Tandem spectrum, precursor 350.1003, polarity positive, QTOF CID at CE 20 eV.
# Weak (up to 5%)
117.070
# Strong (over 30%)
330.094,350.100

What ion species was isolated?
[M+H]+
Suggest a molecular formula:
C18H14F3NO3
Neutral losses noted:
FH (hydrogen fluoride) to 330.094
IHD?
11
Connectivity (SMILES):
O=C(O)c1ccc2c(c1)CN(C(=O)c1ccccc1C(F)(F)F)CC2
